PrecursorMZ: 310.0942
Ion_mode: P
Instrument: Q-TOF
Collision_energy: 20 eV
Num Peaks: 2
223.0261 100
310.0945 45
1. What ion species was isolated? [M+Na]+
2. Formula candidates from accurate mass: C10H17N5O3S (-0.8 ppm), C15H14FN3O2 (-7.1 ppm), C7H16ClF2N7O (-8.1 ppm); 30 CHNOPSFCl formulas within 10 ppm
3. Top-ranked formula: C10H17N5O3S
4. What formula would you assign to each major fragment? 223.0261 C6H8N4NaO2S+
5. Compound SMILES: O=S(=O)(NC1CCCn2ncnc21)N1CCOCC1
6. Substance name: N-{5H,6H,7H,8H-[1,2,4]triazolo[1,5-a]pyridin-8-yl}morpholine-4-sulfonamide
